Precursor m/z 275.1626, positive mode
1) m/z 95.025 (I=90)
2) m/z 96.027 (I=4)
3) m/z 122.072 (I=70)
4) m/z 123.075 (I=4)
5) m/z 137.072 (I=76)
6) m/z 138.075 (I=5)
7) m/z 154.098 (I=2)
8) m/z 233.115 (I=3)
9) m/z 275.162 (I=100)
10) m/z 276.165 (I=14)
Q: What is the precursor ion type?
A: [M+H]+
Q: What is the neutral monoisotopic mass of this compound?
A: 274.1542
Q: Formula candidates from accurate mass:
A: C13H18N6O (+4.1 ppm), C15H24F2S (-4.9 ppm), C12H22N2O5 (+8.9 ppm), C14H23FO4 (-9.9 ppm); 15 CHNOPSFCl formulas within 10 ppm
Q: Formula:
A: C13H18N6O
Q: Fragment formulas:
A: 233.115 C10H13N6O+; 137.072 C7H9N2O+; 122.072 C6H8N3+; 95.025 C4H3N2O+
Q: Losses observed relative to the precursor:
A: C3H6 (propene) to 233.115
Q: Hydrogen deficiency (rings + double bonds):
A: 8
Q: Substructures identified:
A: amide, pyrazole
Q: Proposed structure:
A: CCCn1nccc1C(=O)NC1CCCn2ncnc21
Q: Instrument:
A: Bruker timsTOF Pro 2
Q: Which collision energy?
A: stepped 20/40/60 eV
Q: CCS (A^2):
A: 166.9
